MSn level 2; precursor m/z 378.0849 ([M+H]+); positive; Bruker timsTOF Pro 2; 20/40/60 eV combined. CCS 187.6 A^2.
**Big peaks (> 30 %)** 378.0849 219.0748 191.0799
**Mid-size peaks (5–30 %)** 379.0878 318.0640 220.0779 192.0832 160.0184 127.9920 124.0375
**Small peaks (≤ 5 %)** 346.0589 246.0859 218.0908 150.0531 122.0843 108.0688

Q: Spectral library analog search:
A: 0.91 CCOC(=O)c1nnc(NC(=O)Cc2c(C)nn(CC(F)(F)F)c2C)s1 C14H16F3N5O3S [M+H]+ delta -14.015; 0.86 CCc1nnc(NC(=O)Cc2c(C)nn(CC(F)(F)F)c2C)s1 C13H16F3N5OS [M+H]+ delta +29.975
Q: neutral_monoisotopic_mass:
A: 377.0769
Q: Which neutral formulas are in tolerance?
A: C13H14F3N5O3S (+1.8 ppm), C11H17ClN7O4P (+2.1 ppm), C9H21Cl2N7O3S (-7.3 ppm); 141 CHNOPSFCl formulas within 10 ppm
Q: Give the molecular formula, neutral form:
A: C13H14F3N5O3S
Q: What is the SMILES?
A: n1(CC(F)(F)F)nc(C)c(CC(=O)Nc2nc(C(=O)OC)ns2)c1C
